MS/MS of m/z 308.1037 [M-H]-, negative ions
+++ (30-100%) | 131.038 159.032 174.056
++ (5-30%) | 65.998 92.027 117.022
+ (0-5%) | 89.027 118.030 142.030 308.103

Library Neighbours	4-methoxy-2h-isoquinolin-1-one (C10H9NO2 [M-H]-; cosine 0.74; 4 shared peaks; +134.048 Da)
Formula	C17H15N3O3
Smiles	COc1ccc(-c2cc(CNC(=O)c3ccncc3)no2)cc1
Instrument	Orbitrap ID-X, MSn scans merged into one pseudo-MS2
Collision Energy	stepped or merged NCE 15/20/40/60
